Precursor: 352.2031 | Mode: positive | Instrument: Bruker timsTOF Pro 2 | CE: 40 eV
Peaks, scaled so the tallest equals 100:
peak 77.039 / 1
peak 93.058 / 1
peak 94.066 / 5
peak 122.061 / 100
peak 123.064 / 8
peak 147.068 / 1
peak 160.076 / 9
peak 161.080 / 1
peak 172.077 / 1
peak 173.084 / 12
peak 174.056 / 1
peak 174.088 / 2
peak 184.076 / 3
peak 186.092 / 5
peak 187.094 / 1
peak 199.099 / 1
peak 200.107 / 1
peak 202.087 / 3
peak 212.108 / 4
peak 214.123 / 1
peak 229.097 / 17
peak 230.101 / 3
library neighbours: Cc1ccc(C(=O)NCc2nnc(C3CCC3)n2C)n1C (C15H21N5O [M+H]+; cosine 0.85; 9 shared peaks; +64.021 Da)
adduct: [M+H]+
formula: C21H25N3O2
fragments: 229.097 C13H13N2O2+, 212.108 C14H14NO+, 186.092 C12H12NO+, 184.076 C12H10NO+, 173.084 C11H11NO+, 160.076 C10H10NO+, 122.061 C7H8NO+, 94.066 C6H8N+
groups: amide; methoxy; benzene ring; indole; piperidine
smiles: COc1ccc2[nH]cc(C3CCN(C(=O)c4c(C)ccn4C)CC3)c2c1
